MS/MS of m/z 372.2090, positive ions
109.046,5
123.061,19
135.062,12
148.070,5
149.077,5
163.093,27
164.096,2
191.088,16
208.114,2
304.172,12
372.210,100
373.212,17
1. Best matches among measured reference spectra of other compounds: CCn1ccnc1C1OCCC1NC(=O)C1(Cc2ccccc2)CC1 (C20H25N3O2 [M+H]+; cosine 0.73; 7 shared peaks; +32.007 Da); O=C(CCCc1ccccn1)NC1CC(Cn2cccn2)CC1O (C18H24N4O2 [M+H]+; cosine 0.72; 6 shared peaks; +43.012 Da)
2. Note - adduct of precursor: [M+H]+
3. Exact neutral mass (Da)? 371.2009
4. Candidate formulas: C22H30NO2P (+0.8 ppm), C21H26FN3O2 (+2.2 ppm), C13H25N9O4 (-3.3 ppm), C17H32ClF2NO3 (-5.8 ppm); 52 CHNOPSFCl formulas within 10 ppm
5. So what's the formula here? C21H26FN3O2
6. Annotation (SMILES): Cc1cc(CC2(C(=O)NC3CC(Cn4ccnc4)CC3O)CC2)ccc1F
7. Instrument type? Bruker timsTOF Pro 2
8. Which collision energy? stepped 20/40/60 eV
9. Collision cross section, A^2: 192.3
